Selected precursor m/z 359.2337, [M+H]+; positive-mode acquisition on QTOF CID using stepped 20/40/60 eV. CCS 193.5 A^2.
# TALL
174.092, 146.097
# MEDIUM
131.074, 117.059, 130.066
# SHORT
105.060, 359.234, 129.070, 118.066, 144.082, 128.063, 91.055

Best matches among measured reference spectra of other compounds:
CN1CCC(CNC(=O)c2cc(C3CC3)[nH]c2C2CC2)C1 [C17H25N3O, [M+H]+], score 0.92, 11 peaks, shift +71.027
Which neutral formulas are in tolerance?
C14H30N8OS (+0.3 ppm), C21H30N2O3 (+2.2 ppm), C19H35O4P (-2.4 ppm), C16H28F2N6O (-7.9 ppm); 29 CHNOPSFCl formulas within 10 ppm
Identify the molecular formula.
C21H30N2O3
Report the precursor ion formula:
C21H31N2O3+
MS2 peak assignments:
174.092 C11H12NO+, 146.097 C10H12N+, 131.074 C9H9N+, 130.066 C9H8N+, 117.059 C8H7N+
Structure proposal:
CCOC1CC(NC(=O)c2cc(C3CC3)[nH]c2C2CC2)C12CCOCC2
So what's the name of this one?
2,5-dicyclopropyl-N-[(1R,3R)-3-ethoxy-7-oxaspiro[3.5]nonan-1-yl]-1H-pyrrole-3-carboxamide
